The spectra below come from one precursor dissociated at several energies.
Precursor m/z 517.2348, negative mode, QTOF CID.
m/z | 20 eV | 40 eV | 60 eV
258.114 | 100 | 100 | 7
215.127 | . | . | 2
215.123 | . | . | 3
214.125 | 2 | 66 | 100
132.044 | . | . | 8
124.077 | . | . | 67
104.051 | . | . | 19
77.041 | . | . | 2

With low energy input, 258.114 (C15H16NO3-) is the prominent product ion; with high energy input, 214.125 (C14H16NO-) is.
{"adduct": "[2M-H]-", "fragments": "258.114 C15H16NO3-; 214.125 C14H16NO-; 124.077 C7H10NO-; 104.051 C7H6N-", "formula": "C15H17NO3", "smiles": "O=C(O)c1cccc(CNC(=O)C2CC2C2CC2)c1", "name": "3-[({[1,1'-bi(cyclopropane)]-2-yl}formamido)methyl]benzoic acid"}
